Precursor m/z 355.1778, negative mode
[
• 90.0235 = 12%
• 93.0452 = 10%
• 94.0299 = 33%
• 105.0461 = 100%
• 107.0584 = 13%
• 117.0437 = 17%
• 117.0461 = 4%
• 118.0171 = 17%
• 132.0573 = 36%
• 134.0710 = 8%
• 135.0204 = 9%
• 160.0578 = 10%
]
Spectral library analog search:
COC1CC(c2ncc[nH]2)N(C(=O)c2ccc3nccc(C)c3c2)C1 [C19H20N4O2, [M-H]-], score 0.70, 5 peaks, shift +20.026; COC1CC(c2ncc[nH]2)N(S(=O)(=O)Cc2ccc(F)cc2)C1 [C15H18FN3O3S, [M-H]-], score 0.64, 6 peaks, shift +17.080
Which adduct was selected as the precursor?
[M-H]-
Neutral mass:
356.1848
Candidate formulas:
C18H32Cl2F2 (+0.5 ppm), C19H24N4O3 (+0.7 ppm), C14H24F4N4O2 (+4.3 ppm), C10H29N8O2PS (-5.9 ppm), C11H29ClN8OS (-6.4 ppm); 51 CHNOPSFCl formulas within 10 ppm
What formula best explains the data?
C19H24N4O3
What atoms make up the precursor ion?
C19H23N4O3-
Equivalents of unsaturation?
10
Canonical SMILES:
COC1CC(c2ncc[nH]2)N(C(=O)c2ccc(OC3CCCC3)nc2)C1
Instrument:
Bruker timsTOF Pro 2
Which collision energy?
60 eV
CCS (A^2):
196.0
